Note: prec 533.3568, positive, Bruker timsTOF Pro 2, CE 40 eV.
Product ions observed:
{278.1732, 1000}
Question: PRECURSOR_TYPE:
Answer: [2M+Na]+
Question: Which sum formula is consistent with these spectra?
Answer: C14H25NO3
Question: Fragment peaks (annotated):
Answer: 278.1732 C14H25NNaO3+
